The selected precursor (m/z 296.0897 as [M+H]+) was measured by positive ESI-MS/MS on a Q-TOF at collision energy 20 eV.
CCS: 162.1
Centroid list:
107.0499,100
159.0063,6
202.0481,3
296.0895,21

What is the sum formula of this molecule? C15H12F3NO2. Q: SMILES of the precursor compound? CN(Cc1cccc(O)c1)C(=O)c1ccc(F)c(F)c1F.
